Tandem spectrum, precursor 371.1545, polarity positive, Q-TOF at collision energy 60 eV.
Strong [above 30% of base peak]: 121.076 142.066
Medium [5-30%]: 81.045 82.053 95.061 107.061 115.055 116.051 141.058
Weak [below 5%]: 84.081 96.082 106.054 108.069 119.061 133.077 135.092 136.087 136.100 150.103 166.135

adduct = [M+H]+
formula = C19H22N4O2S
smiles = CN(CC1CCc2nccn2C1)S(=O)(=O)Cc1cccc2cccnc12
